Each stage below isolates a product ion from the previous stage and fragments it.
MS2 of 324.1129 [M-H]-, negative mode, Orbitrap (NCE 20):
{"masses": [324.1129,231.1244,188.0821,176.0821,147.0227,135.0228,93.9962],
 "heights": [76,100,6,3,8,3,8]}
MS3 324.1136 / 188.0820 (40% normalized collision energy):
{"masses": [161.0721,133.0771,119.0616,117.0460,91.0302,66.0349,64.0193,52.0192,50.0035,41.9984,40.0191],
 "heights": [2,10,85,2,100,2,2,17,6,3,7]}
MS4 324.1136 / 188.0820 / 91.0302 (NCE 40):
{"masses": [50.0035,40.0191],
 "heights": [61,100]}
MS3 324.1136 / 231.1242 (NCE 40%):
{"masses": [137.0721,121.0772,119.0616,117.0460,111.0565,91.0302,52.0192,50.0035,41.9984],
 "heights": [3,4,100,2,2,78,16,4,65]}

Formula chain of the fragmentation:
C13H18N5O3S-, minus CH3NO2S gives C12H15N4O-
{"formula": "C13H19N5O3S", "smiles": "CNS(=O)(=O)N1CCN(C(=O)c2ccnc(C3CC3)n2)CC1"}
